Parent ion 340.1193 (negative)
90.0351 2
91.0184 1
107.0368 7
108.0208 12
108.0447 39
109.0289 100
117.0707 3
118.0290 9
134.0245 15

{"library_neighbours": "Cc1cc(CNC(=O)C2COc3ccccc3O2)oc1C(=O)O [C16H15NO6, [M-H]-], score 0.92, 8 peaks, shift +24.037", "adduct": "[M-H]-", "candidate_formulas": "C19H19NO5 (+0.7 ppm), C12H25ClN3O4P (-1.6 ppm), C16H20FNO6 (-2.6 ppm), C12H19F4N5S (-9.2 ppm), C15H23N3O2S2 (+10.0 ppm); 62 CHNOPSFCl formulas within 10 ppm", "formula": "C19H19NO5", "fragments": "134.0245 C7H4NO2-; 118.0290 C7H4NO-; 117.0707 C9H9-; 109.0289 C6H5O2-; 108.0208 C6H4O2-", "rdbe": "11", "smiles": "Cc1cccc(C(CC(=O)O)NC(=O)C2COc3ccccc3O2)c1", "instrument": "Bruker timsTOF Pro 2", "collision_energy": "60 eV", "ccs": "191.8"}
